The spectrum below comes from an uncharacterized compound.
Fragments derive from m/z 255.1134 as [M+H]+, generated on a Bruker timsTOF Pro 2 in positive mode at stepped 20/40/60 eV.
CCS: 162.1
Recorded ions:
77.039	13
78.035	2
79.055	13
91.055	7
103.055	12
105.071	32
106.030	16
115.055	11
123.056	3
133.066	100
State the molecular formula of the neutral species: C15H14N2O2. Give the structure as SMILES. N#Cc1ccc(CNC2c3ccccc3CC2O)o1. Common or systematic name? 5-{[(2-hydroxy-2,3-dihydro-1H-inden-1-yl)amino]methyl}furan-2-carbonitrile.
